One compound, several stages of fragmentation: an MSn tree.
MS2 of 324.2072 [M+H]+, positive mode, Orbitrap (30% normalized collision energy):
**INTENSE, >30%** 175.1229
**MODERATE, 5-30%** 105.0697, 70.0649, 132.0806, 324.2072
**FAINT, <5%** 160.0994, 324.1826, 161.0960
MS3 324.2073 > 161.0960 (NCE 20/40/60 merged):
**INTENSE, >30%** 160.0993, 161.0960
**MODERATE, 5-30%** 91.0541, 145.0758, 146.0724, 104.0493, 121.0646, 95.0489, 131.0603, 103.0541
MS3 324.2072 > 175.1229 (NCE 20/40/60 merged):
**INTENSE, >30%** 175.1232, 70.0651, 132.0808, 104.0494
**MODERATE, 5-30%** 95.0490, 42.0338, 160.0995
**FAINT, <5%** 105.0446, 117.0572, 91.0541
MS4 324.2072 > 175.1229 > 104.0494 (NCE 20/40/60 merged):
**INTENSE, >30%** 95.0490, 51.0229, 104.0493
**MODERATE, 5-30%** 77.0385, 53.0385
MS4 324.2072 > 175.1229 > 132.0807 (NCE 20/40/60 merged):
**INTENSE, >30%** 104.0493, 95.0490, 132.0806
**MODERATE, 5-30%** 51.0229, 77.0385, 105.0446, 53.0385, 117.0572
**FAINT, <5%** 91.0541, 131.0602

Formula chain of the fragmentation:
C20H26N3O+ -(C9H11NO)-> C11H15N2+ -(C4H9N)-> C7H6N+
C20H26N3O+ -(C9H11NO)-> C11H15N2+ -(C2H5N)-> C9H10N+
Q: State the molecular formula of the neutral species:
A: C20H25N3O
Q: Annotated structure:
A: c1ccc(N2CCN(CC(=O)NCc3ccc(C)cc3)CC2)cc1
